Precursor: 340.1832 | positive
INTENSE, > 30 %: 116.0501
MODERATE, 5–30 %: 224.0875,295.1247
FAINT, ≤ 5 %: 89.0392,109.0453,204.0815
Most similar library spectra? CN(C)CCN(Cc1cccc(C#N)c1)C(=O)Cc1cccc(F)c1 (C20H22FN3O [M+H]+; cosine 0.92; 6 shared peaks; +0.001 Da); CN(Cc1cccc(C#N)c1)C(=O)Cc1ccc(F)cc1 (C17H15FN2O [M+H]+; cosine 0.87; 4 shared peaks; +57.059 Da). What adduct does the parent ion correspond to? [M+H]+. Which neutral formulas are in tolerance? C14H24F3N3O3 (-3.1 ppm), C20H22FN3O (+3.6 ppm), C13H30N3O3PS (+4.1 ppm); 30 CHNOPSFCl formulas within 10 ppm. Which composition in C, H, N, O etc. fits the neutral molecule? C20H22FN3O. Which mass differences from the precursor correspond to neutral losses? C2H7N (dimethylamine or ethylamine) to 295.1247. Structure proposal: CN(C)CCN(Cc1cccc(C#N)c1)C(=O)Cc1ccc(F)cc1. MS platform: Bruker timsTOF Pro 2. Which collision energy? 40 eV. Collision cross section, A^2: 182.1.
